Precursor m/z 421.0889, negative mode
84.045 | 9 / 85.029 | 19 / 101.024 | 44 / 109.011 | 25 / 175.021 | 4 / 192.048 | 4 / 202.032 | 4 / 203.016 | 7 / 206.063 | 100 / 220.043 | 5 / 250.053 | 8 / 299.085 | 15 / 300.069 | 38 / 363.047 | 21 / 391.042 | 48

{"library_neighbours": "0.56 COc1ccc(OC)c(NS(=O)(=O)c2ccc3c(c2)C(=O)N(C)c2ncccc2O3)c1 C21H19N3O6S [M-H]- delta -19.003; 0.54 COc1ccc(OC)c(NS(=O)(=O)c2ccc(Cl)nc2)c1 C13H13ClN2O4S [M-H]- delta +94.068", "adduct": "[M-H]-", "neutral_mass": "422.0970", "candidate_formulas": "C28H11FN4 (-1.4 ppm), C19H22N2O5S2 (-2.0 ppm), C21H17F3O6 (-3.7 ppm), C13H19ClF4N4O5 (-4.3 ppm), C12H20ClN8O5P (-5.0 ppm); 130 CHNOPSFCl formulas within 5 ppm", "formula": "C19H22N2O5S2", "precursor_ion": "C19H21N2O5S2-", "fragments": "391.042 C17H15N2O5S2-, 206.063 C11H12NOS-, 109.011 C6H5S-", "smiles": "COc1ccc(NS(=O)(=O)c2cc3c(s2)CCN(C(=O)C2CC2)C3)cc1OC", "name": "5-CYCLOPROPANECARBONYL-N-(3,4-DIMETHOXYPHENYL)-4H,5H,6H,7H-THIENO[3,2-C]PYRIDINE-2-SULFONAMIDE", "instrument": "Orbitrap ID-X", "collision_energy": "NCE 60%"}
